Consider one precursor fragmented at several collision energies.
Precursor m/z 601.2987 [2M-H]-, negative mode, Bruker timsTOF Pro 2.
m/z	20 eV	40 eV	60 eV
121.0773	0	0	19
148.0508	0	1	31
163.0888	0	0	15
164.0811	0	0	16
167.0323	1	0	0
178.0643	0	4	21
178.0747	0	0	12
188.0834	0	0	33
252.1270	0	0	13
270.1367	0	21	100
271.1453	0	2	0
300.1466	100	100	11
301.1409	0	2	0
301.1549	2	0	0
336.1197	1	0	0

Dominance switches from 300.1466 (C15H18N5O2-) to 270.1367 (C14H16N5O-) across the collision energy range.
1. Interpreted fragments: 300.1466 C15H18N5O2-, 270.1367 C14H16N5O-, 252.1270 C14H14N5-, 188.0834 C10H10N3O-, 164.0811 C8H10N3O-, 163.0888 C9H11N2O-, 148.0508 C7H6N3O-, 121.0773 C7H9N2-
2. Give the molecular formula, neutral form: C15H19N5O2
3. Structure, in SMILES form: CCc1nnc(C)cc1C(=O)NC1CCOC1c1ccn[nH]1
